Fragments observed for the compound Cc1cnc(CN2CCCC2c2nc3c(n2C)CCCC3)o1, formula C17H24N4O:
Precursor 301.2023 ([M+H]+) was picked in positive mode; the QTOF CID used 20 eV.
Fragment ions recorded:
(96.044 0.022)
(137.108 0.339)
(165.103 0.666)
(177.139 0.024)
(189.139 0.073)
(218.165 0.031)
(301.203 1.000)
Collision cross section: 172.7
